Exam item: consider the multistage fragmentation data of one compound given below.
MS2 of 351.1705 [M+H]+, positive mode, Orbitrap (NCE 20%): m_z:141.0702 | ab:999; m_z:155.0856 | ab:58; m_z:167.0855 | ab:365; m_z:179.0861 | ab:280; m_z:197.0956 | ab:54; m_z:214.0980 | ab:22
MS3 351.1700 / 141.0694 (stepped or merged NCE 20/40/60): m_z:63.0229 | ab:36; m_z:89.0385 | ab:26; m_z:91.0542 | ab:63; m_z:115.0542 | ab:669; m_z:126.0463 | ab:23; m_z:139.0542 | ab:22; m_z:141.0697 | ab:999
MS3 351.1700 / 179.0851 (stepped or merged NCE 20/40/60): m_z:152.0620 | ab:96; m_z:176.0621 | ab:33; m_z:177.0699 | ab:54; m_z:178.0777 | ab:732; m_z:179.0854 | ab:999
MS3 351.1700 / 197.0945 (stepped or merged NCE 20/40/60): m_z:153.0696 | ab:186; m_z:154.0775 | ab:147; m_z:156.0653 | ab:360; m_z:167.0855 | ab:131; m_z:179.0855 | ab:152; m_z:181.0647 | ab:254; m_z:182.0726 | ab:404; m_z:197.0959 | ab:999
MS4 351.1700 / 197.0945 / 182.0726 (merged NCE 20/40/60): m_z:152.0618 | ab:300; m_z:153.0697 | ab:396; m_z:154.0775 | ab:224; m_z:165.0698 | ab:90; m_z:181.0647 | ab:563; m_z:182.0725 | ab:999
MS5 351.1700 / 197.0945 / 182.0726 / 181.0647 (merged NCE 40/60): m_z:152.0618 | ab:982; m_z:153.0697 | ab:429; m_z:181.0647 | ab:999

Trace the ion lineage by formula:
C21H23N2O3+, minus C10H14N2O3 gives C11H9+
C21H23N2O3+, minus C7H12N2O3 gives C14H11+
C21H23N2O3+, minus C7H10N2O2 gives C14H13O+, minus CH3 gives C13H10O+, minus H gives C13H9O+
FORMULA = C21H22N2O3
SMILES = CC(C)c1cc(C(=O)N2CC(OCc3cccc4ccccc34)C2)no1
